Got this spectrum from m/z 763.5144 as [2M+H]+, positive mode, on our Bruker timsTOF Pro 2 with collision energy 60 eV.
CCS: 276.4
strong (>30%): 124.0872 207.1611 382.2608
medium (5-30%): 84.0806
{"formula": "C22H31N5O", "fragments": "382.2608 C22H32N5O+; 207.1611 C11H19N4+; 124.0872 C6H10N3+", "name": "N-[2-(2,4-dimethylphenyl)ethyl]-2-{5H,6H,7H,8H-[1,2,4]triazolo[4,3-a]pyridin-3-yl}piperidine-1-carboxamide", "smiles": "Cc1ccc(CCNC(=O)N2CCCCC2c2nnc3n2CCCC3)c(C)c1"}
